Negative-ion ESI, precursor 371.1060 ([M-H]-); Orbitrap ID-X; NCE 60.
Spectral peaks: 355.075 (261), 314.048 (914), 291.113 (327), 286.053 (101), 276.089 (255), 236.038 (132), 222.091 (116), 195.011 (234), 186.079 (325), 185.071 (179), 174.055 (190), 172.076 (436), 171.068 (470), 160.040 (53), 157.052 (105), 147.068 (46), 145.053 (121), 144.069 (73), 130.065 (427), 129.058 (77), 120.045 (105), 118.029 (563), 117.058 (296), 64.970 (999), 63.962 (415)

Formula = C19H20N2O4S
Rdbe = 11
Smiles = COc1ccc(CNS(=O)(=O)c2ccc(-c3c(C)noc3C)cc2)cc1
Name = 4-(3,5-DIMETHYL-1,2-OXAZOL-4-YL)-N-[(4-METHOXYPHENYL)METHYL]BENZENE-1-SULFONAMIDE
